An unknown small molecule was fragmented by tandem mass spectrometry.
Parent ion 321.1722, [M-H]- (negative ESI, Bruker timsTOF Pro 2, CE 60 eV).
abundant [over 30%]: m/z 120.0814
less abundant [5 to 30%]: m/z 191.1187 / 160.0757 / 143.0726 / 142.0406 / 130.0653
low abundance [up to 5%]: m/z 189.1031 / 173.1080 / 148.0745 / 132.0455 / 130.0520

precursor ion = C19H21N4O-
fragments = 191.1187 C11H15N2O-, 130.0653 C9H8N-, 120.0814 C8H10N-
formula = C19H22N4O
smiles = CCc1ccccc1NC(=O)CN(C)Cc1ccc2cn[nH]c2c1
